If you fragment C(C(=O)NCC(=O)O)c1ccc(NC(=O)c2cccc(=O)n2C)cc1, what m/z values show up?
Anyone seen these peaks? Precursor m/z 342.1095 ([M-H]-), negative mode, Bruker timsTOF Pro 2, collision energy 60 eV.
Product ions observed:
**M (5-30%)** 93.020, 94.029 [C5H4NO-], 100.004 [C3H2NO3-], 102.035 [C7H4N-], 131.038 [C8H5NO-]
**S (above 30% of base peak)** 74.024 [C2H4NO2-], 108.044 [C6H6NO-], 158.024 [C9H4NO2-]
Ion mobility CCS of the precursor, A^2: 203.4
